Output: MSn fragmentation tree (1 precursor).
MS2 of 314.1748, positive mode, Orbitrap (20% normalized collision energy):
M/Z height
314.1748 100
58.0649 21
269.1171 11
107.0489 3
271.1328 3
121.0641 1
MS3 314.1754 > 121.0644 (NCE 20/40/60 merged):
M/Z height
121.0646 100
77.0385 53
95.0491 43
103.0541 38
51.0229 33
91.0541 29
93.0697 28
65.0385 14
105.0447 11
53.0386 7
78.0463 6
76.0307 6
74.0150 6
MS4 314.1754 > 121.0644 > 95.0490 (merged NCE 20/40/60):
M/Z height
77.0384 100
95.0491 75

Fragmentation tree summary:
C19H24NO3+ -(C11H15NO2)-> C8H9O+ -(C2H2)-> C6H7O+
How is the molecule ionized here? [M]+
Which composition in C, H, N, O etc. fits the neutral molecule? C19H24NO3+
What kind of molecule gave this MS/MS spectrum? Organoheterocyclic compounds > Isoquinolines and derivatives
Please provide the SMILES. c1c(OC)c(O)cc2c1C(Cc1ccc(O)cc1)[N+](C)(C)CC2
Identity: Lotusine
What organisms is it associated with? Nelumbo nucifera, Magnolia officinalis
